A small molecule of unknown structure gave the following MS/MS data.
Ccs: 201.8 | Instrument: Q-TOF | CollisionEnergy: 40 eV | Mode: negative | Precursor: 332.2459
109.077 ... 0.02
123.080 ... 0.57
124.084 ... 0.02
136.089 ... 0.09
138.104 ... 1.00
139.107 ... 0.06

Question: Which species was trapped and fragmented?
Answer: [M-H]-
Question: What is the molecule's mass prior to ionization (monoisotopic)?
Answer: 333.2529
Question: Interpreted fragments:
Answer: 138.104 C7H12N3-; 136.089 C7H10N3-
Question: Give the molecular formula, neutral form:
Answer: C18H31N5O
Question: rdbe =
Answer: 6
Question: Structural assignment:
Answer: CCCc1cc(NC(=O)NC2CCN(CC3CCCC3)C2)n(C)n1
